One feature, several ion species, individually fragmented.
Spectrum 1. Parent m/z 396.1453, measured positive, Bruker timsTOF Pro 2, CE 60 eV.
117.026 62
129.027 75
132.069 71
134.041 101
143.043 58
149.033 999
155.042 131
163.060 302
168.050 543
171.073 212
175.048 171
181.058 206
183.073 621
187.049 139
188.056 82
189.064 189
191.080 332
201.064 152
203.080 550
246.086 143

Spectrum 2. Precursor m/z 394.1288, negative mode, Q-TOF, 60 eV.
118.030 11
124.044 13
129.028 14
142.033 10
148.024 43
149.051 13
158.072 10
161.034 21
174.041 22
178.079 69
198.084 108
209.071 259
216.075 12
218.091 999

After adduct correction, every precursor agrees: 395.1380 from 396.1453 as [M+H]+, 395.1361 from 394.1288 as [M-H]-.
Which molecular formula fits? C18H17F4N5O. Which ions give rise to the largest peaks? from the [M+H]+ precursor, 246.086 C10H11F3N3O+, 183.073 C9H9F2N2+, 149.033 C5H4F3N2+, 117.026 C4H3F2N2+. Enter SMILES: N#Cc1ccc(CNC(=O)N2CCCC(c3ncc(C(F)(F)F)[nH]3)C2)cc1F. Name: N-[(4-cyano-3-fluorophenyl)methyl]-3-[5-(trifluoromethyl)-1H-imidazol-2-yl]piperidine-1-carboxamide.
